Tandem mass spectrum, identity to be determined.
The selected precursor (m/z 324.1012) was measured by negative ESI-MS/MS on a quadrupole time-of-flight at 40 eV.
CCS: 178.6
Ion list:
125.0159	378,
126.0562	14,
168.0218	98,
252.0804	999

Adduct [M-H]- -> M = 324.1012 + 1.0073 = 325.1085 Da
Accurate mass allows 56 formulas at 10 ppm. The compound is C16H20ClNO4 (+1.2 ppm, 7 rings plus double bonds).
Explaining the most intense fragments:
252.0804 C13H15ClNO2-, loss of C3H4O2
168.0218 C8H7ClNO-, loss of C8H12O3
125.0159 C7H6Cl-, loss of C9H13NO4
Q: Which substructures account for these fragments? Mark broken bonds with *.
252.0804 *N(CC1CCCO1)C(=O)c1cccc(Cl)c1C
168.0218 *N(*)C(=O)c1cccc(Cl)c1C
125.0159 *c1cccc(Cl)c1C
These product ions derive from Cc1c(Cl)cccc1C(=O)N(CCC(=O)O)CC1CCCO1, molecular formula C16H20ClNO4.
